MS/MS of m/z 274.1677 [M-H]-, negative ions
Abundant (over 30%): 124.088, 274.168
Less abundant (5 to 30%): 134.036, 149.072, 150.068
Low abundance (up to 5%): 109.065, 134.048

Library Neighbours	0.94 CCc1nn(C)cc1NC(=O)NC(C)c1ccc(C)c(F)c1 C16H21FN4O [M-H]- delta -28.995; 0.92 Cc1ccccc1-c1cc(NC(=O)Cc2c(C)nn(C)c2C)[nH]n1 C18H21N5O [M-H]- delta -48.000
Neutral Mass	275.1746
Formula	C14H21N5O
Precursor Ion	C14H20N5O-
Smiles	Cc1nn(C)c(C)c1CC(=O)Nc1cc(C(C)C)n[nH]1
Instrument	Bruker timsTOF Pro 2
Collision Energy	stepped 20/40/60 eV
Ccs	175.6
